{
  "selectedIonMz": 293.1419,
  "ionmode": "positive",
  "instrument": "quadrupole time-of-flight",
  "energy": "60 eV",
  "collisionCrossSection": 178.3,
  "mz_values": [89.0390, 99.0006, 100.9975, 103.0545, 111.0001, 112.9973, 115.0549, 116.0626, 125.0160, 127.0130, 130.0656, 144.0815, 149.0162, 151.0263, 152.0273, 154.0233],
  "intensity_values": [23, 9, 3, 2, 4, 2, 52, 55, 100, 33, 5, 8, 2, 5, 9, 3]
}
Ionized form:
[M+H]+
Neutral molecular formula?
C16H21ClN2O
Which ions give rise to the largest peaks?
152.0273 C8H7ClN+; 144.0815 C10H10N+; 130.0656 C9H8N+; 125.0160 C7H6Cl+; 116.0626 C9H8+; 115.0549 C9H7+; 111.0001 C6H4Cl+; 89.0390 C7H5+
Identify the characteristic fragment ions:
125.0160 = chlorobenzyl
What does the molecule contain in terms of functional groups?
amide; secondary amine; benzene ring; aryl chloride
Which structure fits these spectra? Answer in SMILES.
O=C(CNC1(c2cccc(Cl)c2)CC1)NCC1CCC1
